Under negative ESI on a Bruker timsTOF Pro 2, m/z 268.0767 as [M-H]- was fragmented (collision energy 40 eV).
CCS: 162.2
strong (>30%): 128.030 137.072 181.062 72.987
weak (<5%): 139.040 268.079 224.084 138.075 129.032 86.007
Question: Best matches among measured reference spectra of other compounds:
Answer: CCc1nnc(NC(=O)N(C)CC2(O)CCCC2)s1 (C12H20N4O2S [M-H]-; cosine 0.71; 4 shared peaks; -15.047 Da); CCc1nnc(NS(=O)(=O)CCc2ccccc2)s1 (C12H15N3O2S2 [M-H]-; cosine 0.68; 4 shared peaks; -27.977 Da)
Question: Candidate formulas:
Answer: C11H15N3O3S (+2.1 ppm), C8H16FN3O4S (-2.2 ppm), C10H18Cl2FN3 (-8.2 ppm), C12H16NO4P (+8.5 ppm), C13H13F2NO3 (-8.8 ppm); 26 CHNOPSFCl formulas within 10 ppm
Question: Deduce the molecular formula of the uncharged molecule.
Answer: C11H15N3O3S
Question: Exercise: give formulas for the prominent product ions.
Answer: 139.040 C7H7O3-; 128.030 C4H6N3S-
Question: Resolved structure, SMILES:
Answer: CCc1nnc(NC(=O)C2CCC(C(=O)O)C2)s1
